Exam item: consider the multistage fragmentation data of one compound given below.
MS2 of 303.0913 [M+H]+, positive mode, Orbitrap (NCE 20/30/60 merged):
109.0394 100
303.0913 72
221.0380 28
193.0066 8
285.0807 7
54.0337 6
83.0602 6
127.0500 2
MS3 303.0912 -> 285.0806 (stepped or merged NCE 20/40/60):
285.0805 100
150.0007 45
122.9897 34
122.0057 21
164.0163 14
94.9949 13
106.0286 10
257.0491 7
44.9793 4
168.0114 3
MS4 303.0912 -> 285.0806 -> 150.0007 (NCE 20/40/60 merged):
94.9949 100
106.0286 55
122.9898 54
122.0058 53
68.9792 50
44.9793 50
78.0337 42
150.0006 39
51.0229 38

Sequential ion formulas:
C14H15N4O2S+ -(H2O)-> C14H13N4OS+ -(C7H9N3)-> C7H4NOS+
Composition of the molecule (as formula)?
C14H14N4O2S
SMILES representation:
CCOc1ccc2nc(NC(=O)c3ccnn3C)sc2c1
